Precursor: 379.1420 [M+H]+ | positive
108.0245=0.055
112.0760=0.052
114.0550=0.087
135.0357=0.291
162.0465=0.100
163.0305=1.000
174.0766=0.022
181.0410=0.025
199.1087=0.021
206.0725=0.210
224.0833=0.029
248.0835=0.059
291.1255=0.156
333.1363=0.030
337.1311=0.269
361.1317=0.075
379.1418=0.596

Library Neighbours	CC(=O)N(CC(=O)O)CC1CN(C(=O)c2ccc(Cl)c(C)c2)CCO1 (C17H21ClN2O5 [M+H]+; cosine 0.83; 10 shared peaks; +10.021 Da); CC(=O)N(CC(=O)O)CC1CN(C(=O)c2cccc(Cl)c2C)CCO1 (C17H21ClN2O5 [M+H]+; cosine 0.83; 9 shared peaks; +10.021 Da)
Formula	C17H19FN4O5
Smiles	c1(F)cc(C(=O)N2CCOC(CN(CC(=O)O)C(C)=O)C2)c2nc[nH]c2c1
Instrument	Bruker timsTOF Pro 2
Collision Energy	20/40/60 eV combined
Ccs	183.2
